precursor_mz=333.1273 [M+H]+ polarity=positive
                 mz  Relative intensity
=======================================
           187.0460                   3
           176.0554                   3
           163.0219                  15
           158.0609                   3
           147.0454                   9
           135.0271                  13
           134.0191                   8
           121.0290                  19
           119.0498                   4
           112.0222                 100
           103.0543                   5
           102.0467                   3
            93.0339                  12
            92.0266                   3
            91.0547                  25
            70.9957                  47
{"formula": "C17H20N2O3S", "smiles": "C1COCC1CNC(=O)c1cccc(OCc2csc(C)n2)c1", "name": "3-[(2-methyl-1,3-thiazol-4-yl)methoxy]-N-[(oxolan-3-yl)methyl]benzamide", "instrument": "Bruker timsTOF Pro 2", "collision_energy": "60 eV", "ccs": "175.9"}
